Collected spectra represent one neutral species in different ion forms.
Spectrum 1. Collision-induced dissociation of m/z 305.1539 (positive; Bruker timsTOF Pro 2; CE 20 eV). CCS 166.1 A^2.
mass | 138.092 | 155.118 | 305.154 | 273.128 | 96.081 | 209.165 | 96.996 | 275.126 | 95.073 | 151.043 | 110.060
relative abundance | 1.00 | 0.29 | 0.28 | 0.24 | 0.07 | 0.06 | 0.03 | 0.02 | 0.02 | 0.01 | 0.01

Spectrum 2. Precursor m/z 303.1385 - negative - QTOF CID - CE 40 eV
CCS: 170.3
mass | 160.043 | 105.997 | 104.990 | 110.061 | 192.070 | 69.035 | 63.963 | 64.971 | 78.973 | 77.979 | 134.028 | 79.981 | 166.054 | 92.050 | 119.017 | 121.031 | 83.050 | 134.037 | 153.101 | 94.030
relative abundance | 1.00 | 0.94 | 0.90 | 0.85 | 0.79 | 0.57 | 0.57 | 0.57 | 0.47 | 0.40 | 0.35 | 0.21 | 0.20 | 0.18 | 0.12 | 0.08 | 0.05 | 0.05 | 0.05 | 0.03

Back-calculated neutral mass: 304.1466 from 305.1539 as [M+H]+, 304.1458 from 303.1385 as [M-H]-.
Q: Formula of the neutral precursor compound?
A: C13H24N2O4S
Q: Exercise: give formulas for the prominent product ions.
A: from the [M-H]- precursor, 192.070 C7H14NO3S-; 160.043 C6H10NO2S-; 110.061 C6H8NO-; 105.997 C2H4NO2S-; 104.990 C2H3NO2S-
Q: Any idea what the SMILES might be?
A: CCC(CS(=O)(=O)NC(C)Cc1c(C)noc1C)OC
